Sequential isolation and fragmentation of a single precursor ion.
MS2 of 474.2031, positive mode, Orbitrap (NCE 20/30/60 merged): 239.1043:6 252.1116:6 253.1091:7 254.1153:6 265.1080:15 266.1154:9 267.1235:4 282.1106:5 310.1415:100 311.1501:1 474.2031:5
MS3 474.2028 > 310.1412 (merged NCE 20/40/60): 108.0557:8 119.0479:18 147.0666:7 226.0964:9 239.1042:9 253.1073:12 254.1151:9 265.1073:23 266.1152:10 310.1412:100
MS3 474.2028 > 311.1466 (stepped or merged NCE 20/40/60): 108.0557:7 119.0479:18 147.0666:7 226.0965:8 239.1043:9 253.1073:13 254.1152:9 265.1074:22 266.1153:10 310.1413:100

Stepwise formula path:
C20H28N9O3S+ -(C5H12N2O2S)-> C15H16N7O+
Adduct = [M+H]+
Formula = C20H27N9O3S
Smiles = CS(=O)(=O)N1CCN(Cc2cn3cc(-c4cnc(N)nc4)nc(N4CCOCC4)c3n2)CC1
